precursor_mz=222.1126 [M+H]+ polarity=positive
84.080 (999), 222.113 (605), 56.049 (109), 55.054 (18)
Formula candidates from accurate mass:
C12H15NO3 (+0.6 ppm), C10H17F2NS (+1.6 ppm), C7H16ClN5O (+4.5 ppm), C9H16FNO4 (-4.6 ppm)
Provide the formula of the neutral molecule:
C12H15NO3
If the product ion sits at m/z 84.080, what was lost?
C7H6O3
Annotated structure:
O=C(O)c1ccc(OC2CCNCC2)cc1
Known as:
4-(4-piperidinyloxy)benzoic acid
Instrument:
Orbitrap ID-X
Energy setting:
NCE 20%
